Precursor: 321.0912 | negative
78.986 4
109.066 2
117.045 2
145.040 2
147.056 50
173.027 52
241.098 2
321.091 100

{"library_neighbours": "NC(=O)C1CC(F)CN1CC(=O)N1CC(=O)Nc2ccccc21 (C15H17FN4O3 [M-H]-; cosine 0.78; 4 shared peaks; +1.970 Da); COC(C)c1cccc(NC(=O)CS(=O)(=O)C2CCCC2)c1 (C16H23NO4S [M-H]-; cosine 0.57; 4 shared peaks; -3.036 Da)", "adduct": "[M-H]-", "candidate_formulas": "C15H18N2O4S (-0.8 ppm), C16H19O5P (+4.6 ppm), C12H20Cl2N4O2 (+6.7 ppm), C11H14N8O2S (+7.6 ppm); 70 CHNOPSFCl formulas within 10 ppm", "formula": "C15H18N2O4S", "precursor_ion": "C15H17N2O4S-", "groups": "amide, lactam, sulfone, benzene ring", "smiles": "c1cccc2c1N(C(=O)CC1(CS(C)(=O)=O)CC1)CC(=O)N2", "name": "4-{2-[1-(methanesulfonylmethyl)cyclopropyl]acetyl}-1,2,3,4-tetrahydroquinoxalin-2-one", "instrument": "Bruker timsTOF Pro 2", "collision_energy": "20 eV", "ccs": "179.0"}
